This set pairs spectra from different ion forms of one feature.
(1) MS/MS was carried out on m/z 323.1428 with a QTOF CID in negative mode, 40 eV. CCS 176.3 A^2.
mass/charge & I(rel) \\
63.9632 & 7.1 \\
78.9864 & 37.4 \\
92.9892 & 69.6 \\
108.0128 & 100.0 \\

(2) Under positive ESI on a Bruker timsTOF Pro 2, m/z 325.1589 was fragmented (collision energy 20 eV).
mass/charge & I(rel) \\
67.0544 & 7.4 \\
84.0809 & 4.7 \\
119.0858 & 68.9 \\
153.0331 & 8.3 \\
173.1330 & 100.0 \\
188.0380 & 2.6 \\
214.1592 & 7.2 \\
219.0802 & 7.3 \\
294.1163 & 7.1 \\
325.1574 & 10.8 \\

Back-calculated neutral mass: 324.1501 from 323.1428 as [M-H]-; 324.1516 from 325.1589 as [M+H]+.
{"formula": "C16H24N2O3S", "fragments": "from the [M-H]- precursor, 108.0128 C2H6NO2S-, 92.9892 CH3NO2S-, 78.9864 CH3O2S-, 63.9632 O2S-", "smiles": "CNS(=O)(=O)CC(=O)NCC1(c2ccc(C)c(C)c2)CCC1"}
